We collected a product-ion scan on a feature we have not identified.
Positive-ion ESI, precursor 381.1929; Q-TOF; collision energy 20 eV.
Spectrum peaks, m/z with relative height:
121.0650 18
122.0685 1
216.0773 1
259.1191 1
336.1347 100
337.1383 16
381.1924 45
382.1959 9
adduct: [M+H]+
neutral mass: 380.1848
neutral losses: C2H7N (dimethylamine or ethylamine) to 336.1347
formula: C21H24N4O3
rdbe: 12
groups: amide, methoxy, tertiary amine, benzene ring, pyridine
smiles: c1ccc(OC)cc1CN(CCN(C)C)C(=O)c1cc(-c2cccnc2)on1
